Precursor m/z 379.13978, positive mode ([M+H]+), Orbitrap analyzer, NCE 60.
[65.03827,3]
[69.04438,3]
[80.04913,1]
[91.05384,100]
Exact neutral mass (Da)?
378.1328
Determine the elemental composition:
C20H18N4O4
Which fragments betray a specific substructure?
91.05384 = benzyl/tropylium
SMILES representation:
N(C(=O)OCc1ccccc1)C(=NC(=O)OCc1ccccc1)n1cccn1
